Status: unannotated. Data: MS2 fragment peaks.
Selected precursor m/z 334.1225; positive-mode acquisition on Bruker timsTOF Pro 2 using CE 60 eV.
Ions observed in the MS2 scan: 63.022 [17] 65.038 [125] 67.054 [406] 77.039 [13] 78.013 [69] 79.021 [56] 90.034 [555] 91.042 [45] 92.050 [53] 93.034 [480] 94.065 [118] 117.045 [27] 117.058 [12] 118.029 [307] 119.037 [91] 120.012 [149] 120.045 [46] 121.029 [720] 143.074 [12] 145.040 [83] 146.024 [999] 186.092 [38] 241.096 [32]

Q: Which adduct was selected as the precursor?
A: [M+H]+
Q: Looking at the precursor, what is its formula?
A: C16H20N3O3S+
Q: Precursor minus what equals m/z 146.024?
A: C8H16N2OS
Q: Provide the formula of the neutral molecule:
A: C16H19N3O3S
Q: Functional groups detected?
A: amide, nitrile, benzene ring
Q: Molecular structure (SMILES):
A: CS(C)(=O)=NC(=O)c1ccc(NC(=O)C2(C#N)CCCC2)cc1
